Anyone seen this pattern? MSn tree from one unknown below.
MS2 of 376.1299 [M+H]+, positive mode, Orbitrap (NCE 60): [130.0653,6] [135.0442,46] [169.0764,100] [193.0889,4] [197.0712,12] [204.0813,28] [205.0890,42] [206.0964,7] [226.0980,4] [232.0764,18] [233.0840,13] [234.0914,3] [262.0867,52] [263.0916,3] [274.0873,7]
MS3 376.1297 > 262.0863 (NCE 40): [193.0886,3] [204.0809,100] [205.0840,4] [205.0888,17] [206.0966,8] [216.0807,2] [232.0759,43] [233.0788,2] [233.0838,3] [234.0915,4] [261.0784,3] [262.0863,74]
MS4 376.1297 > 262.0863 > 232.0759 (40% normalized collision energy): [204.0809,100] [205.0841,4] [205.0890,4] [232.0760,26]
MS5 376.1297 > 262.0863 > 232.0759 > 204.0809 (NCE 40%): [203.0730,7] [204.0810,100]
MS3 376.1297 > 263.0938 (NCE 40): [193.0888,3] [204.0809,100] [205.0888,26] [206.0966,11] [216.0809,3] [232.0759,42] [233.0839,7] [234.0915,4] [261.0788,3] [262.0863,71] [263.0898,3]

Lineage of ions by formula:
C21H18N3O4+ -(C4H6N2O2)-> C17H12NO2+ -(CH2O)-> C16H10NO+ -(CO)-> C15H10N+
C21H18N3O4+ -(C4H5N2O2)-> C17H13NO2+
FORMULA	C21H17N3O4
CLASS	Organoheterocyclic compounds > Indoles and derivatives > Pyridoindoles
SMILES	O=C1NCC(=O)N2C1Cc1c([nH]c3ccccc13)C2c1ccc2c(c1)OCO2
NAME	Nortadalafil
